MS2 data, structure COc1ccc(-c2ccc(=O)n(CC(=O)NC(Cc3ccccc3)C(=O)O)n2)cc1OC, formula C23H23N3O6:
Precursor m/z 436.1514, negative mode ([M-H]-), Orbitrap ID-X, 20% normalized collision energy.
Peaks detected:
147.0439:19 164.0703:43 173.0706:22 175.0862:17 190.0495:28 218.0804:9 231.0756:14 245.0918:8 273.0867:7 277.1084:9 292.1326:7 436.1497:100
